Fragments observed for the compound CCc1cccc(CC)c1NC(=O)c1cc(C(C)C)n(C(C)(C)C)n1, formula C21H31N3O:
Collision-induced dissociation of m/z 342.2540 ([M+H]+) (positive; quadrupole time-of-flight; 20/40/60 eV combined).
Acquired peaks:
strong (>30%): 137.0721 286.1934
medium (5-30%): 122.0485
weak (<5%): 122.0976 150.1287 342.2555
CCS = 190.6
